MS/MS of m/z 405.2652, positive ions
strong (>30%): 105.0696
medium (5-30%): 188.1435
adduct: [M+H]+
candidate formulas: C25H32N4O (+0.8 ppm), C13H35F2N8O2P (-2.3 ppm), C23H37N2O2P (-3.3 ppm); 23 CHNOPSFCl formulas within 5 ppm
formula: C25H32N4O
class: Benzylpiperidines
groups: tertiary amine, benzene ring, piperidine, imidazole
smiles: c12ccccc1[nH]c(=O)n2C1CCN(C2CCN(Cc3ccccc3C)CC2)CC1
name: TBPB
instrument: Orbitrap ID-X
collision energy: 60% (normalized)
